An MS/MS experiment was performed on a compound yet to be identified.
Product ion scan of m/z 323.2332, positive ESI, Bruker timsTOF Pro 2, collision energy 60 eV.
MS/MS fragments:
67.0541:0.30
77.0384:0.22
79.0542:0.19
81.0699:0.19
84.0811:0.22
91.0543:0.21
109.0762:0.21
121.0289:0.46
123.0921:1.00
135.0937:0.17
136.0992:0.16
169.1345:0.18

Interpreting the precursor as [M+H]+ gives M = 323.2332 - 1.0073, i.e. 322.2259 Da.
Accurate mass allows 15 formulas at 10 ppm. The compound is C18H30N2O3 (+0.9 ppm, 5 rings plus double bonds).
Breaking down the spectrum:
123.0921 C7H11N2+, loss of C11H20O3
109.0762 C6H9N2+, loss of C12H22O3
91.0543 C7H7+, loss of C11H24N2O3
81.0699 C6H9+, loss of C12H22N2O3
79.0542 C6H7+, loss of C12H24N2O3
77.0384 C6H5+, loss of C12H26N2O3
67.0541 C5H7+, loss of C13H24N2O3
It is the C18H30N2O3 compound drawn as CCC1CC(Cc2nc(C3CCOC3C(C)(C)C)no2)CCO1.
Any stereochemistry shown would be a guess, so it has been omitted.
